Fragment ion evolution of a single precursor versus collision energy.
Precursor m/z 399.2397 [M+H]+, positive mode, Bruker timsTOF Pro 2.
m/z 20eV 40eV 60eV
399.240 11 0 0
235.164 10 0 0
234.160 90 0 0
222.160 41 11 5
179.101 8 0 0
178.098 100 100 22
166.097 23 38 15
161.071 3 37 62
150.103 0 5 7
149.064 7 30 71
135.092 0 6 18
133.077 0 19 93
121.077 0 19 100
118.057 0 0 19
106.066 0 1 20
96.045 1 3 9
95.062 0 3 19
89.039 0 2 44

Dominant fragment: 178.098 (C9H12N3O+) at low energy, 121.077 (C7H9N2+) at high energy.
1. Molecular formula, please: C22H30N4O3
2. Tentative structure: COCc1ccc(C(=O)NCC2CC(=O)N(C(C)(C)C)C2c2cnn(C)c2)cc1
